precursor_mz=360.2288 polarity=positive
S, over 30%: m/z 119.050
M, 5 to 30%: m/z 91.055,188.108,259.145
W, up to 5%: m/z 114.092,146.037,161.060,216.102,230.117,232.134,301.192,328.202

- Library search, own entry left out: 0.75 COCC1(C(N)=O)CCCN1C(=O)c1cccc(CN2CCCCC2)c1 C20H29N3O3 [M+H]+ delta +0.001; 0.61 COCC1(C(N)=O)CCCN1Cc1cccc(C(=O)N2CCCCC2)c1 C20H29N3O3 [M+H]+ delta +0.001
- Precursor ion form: [M+H]+
- Possible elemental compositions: C13H29N9OS (-0.2 ppm), C15H32F3N3OS (-0.8 ppm), C20H29N3O3 (+1.8 ppm), C10H30FN9O2S (-3.3 ppm), C13H26FN9O2 (+6.1 ppm); 28 CHNOPSFCl formulas within 10 ppm
- Give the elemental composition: C20H29N3O3
- What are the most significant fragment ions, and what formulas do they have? 259.145 C15H19N2O2+, 188.108 C12H14NO+, 119.050 C8H7O+, 91.055 C7H7+
- Can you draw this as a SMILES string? C1CN(C(=O)c2cccc(CN3CCCC3)c2)C(COC)(C(=O)NC)C1
- Instrument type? Bruker timsTOF Pro 2
- Energy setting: 40 eV
- CCS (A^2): 181.2
